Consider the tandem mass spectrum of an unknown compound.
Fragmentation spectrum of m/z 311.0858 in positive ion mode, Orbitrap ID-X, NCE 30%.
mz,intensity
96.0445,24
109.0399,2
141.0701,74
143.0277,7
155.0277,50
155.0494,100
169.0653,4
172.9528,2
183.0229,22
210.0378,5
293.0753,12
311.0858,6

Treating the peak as [M+H]+ leaves a neutral of 311.0858 - 1.0073 = 310.0785 Da.
Searched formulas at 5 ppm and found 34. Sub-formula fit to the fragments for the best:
C9H16ClFN6OS +2.1 ppm, 98%
C8H16FN6O2PS +2.6 ppm, 99%
C17H14N2O2S +3.0 ppm, 99%
Result: C17H14N2O2S (+3.0 ppm, RDBE 12). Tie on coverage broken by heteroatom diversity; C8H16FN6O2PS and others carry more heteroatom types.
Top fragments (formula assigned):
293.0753 C17H13N2OS+, loss of water (H2O)
155.0494 C11H7O+, loss of C6H8N2OS
155.0277 C6H7N2OS+, loss of C11H8O
143.0277 C5H7N2OS+, loss of C12H8O
141.0701 C11H9+, loss of C6H6N2O2S
Fragment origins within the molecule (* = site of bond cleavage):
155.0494 *C(=O)c1cccc2ccccc12
155.0277 *CSc1nc(=O)cc(C)[nH]1
143.0277 *Sc1nc(=O)cc(C)[nH]1
Pretty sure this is Cc1cc(=O)nc(SCC(=O)c2cccc3ccccc23)[nH]1 - formula checks out as C17H14N2O2S.
Which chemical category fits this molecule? Naphthalenes
